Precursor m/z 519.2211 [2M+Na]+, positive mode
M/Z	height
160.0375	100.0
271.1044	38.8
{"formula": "C13H16N2O3", "rdbe": "7", "groups": "carboxylic acid; amide; pyridine; piperidine", "smiles": "Cc1cccc(C(=O)N2CCCCC2C(=O)O)n1", "instrument": "Bruker timsTOF Pro 2", "collision_energy": "40 eV", "ccs": "216.4"}
